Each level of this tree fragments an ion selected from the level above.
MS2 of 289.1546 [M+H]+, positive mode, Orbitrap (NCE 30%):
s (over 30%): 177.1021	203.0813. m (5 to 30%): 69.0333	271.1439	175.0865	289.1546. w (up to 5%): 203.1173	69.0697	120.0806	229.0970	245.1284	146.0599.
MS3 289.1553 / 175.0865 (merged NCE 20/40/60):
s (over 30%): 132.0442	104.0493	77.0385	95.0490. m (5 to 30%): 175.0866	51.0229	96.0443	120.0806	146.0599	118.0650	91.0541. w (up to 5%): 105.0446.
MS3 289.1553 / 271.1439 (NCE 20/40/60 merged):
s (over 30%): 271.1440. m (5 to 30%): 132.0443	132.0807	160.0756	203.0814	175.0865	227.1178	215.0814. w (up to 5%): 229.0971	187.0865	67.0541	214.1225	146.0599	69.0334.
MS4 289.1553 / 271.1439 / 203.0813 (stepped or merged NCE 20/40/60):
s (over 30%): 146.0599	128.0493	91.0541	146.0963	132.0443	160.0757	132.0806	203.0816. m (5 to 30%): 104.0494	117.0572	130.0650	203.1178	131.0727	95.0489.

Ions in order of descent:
C16H21N2O3+, minus C6H10O2 gives C10H11N2O+
C16H21N2O3+, minus H2O gives C16H19N2O2+, minus C5H8 gives C11H11N2O2+
Based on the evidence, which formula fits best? C16H20N2O3. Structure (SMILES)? CC1OCCC1C(=O)Nc1ccc2c(c1)C(=O)N(C)CC2.
